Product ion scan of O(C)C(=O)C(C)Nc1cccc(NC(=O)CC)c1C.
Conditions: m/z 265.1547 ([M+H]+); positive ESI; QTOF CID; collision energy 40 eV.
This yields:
104.0496 (4, C7H6N+), 105.0575 (5, C7H7N+), 106.0652 (15, C7H8N+), 107.0733 (25, C7H9N+), 117.0576 (8, C8H7N+), 121.0764 (19, C7H9N2+), 122.0843 (100, C7H10N2+), 132.0813 (13, C9H10N+), 134.0841 (8, C8H10N2+), 149.1080 (90, C9H13N2+), 150.1023 (20), 205.1341 (26, C12H17N2O+)
